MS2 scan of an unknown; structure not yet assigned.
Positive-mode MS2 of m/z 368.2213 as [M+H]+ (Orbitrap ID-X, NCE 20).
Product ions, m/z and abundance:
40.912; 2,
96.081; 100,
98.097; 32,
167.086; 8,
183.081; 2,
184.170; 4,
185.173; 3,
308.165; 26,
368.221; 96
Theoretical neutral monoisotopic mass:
367.2147
Give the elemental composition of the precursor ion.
C23H30NO3+
Which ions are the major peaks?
308.165 C20H22NO2+; 167.086 C13H11+; 98.097 C6H12N+; 96.081 C6H10N+
Peak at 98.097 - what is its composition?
C6H12N+
What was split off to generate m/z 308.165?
C3H8O
Molecular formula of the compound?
C23H29NO3
What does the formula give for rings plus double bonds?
10
What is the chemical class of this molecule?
Benzene and substituted derivatives / Diphenylmethanes
Annotated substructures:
ester; tertiary amine; benzene ring; piperidine
Structure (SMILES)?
CCCOC(C(=O)OC1CCN(C)CC1)(c1ccccc1)c1ccccc1
Proper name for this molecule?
Propiverine
